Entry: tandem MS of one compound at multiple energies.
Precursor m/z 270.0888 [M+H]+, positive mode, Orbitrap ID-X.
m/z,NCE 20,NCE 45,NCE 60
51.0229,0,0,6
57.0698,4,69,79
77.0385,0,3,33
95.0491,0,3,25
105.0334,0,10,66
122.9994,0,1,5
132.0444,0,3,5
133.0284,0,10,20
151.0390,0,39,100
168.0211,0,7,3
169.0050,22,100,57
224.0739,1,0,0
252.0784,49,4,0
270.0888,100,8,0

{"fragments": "252.0784 C13H15ClNO2+, 169.0050 C8H6ClO2+, 133.0284 C8H5O2+, 105.0334 C7H5O+, 95.0491 C6H7O+, 77.0385 C6H5+, 57.0698 C4H9+", "formula": "C13H16ClNO3", "smiles": "O=C(NCc1ccc(Cl)c(C(=O)O)c1)C(C)(C)C"}
